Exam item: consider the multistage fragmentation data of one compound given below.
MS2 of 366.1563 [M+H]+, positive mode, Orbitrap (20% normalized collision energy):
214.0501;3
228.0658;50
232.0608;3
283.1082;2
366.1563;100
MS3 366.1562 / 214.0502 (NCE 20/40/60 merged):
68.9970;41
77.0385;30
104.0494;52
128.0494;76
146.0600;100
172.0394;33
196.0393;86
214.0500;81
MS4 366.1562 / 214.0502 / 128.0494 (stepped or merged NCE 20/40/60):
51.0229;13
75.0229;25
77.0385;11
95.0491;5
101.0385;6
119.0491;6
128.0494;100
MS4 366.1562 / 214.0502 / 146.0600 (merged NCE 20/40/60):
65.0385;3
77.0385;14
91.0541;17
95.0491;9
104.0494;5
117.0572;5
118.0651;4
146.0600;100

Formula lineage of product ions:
C19H20N5O3+, minus C7H12N4 gives C12H8NO3+
- Composition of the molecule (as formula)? C19H19N5O3
- Inferred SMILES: COc1cc(=O)n(-c2ccccc2)cc1C(=O)N1CCC(n2nccn2)C1
